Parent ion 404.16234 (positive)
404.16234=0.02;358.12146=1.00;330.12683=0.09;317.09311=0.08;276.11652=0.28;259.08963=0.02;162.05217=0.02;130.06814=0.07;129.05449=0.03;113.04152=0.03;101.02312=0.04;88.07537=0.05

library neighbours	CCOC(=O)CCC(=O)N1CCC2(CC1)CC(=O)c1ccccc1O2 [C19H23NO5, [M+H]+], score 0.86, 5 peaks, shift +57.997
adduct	[M+H]+
candidate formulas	C17H27Cl2N5O2 (+2.2 ppm), C23H22ClN5 (-3.2 ppm), C12H21N9O7 (-3.3 ppm), C20H25N3O4S (-3.8 ppm); 58 CHNOPSFCl formulas within 5 ppm
formula	C20H25N3O4S
precursor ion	C20H26N3O4S+
rdbe	10
smiles	CCOC(=O)CCC(=O)N1CCC(c2nnc(-c3ccccc3OC)s2)CC1
instrument	Orbitrap ID-X
collision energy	NCE 30
